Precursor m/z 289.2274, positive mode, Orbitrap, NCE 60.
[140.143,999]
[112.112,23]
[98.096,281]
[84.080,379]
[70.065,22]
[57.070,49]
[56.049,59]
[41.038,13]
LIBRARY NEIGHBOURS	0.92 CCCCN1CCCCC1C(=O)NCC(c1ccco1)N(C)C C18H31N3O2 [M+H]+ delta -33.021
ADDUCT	[M+H]+
FORMULA	C18H28N2O
PRECURSOR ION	C18H29N2O+
DIAGNOSTIC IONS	84.080 = tetrahydropyridinium (piperidine type), 57.070 = butyl cation
SMILES	CCCCN1CCCCC1C(=O)Nc1c(C)cccc1C
NAME	Levobupivacaine
